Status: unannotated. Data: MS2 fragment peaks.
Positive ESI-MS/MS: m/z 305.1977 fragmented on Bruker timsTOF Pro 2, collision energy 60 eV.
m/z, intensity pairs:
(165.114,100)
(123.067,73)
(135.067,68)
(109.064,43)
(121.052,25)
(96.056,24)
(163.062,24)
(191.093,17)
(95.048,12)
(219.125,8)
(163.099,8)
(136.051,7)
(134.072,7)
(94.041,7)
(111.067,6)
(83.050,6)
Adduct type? [M+H]+
Write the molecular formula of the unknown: C16H24N4O2
Structure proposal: CC(C(=O)Nc1cncnc1N1CCCC1)C1CCOCC1
